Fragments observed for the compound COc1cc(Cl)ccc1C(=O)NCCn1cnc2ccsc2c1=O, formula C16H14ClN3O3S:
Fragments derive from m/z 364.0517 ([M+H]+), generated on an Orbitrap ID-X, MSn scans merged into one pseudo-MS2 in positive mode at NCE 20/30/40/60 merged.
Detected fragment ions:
pk 63.0228 15
pk 75.0229 10 [C6H3+]
pk 125.9866 26 [C6H3ClO+]
pk 139.0057 9
pk 141.0101 13 [C7H6ClO+]
pk 168.0211 24 [C8H7ClNO+]
pk 169.0051 75 [C8H6ClO2+]
pk 212.0474 100 [C10H11ClNO2+]
